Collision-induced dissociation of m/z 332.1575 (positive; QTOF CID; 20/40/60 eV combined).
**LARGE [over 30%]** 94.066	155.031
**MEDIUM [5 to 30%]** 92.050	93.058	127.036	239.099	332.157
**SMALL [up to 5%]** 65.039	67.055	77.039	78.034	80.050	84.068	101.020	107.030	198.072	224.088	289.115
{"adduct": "[M+H]+", "precursor_ion": "C18H20F2N3O+", "fragments": "155.031 C8H5F2O+; 127.036 C7H5F2+; 92.050 C6H6N+", "formula": "C18H19F2N3O", "groups": "amide; tertiary amine; benzene ring; pyridine; piperazine; aryl fluoride", "smiles": "Cc1cc(F)c(C(=O)N2CCN(Cc3cccnc3)CC2)cc1F"}
